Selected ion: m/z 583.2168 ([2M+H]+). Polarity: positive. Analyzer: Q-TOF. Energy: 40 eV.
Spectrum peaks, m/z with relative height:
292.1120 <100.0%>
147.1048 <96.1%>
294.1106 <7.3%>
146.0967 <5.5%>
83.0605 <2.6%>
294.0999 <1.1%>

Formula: C14H17N3O2S
Smiles: Cn1cnc(S(=O)(=O)N2CCCCc3ccccc32)c1
